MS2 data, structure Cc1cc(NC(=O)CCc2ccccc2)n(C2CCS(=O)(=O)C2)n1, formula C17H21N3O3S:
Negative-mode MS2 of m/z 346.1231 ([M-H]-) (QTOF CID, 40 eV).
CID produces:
228.115:20[C13H14N3O-] 131.051:11[C9H7O-] 103.056:5[C8H7-] 96.057:100[C4H6N3-]
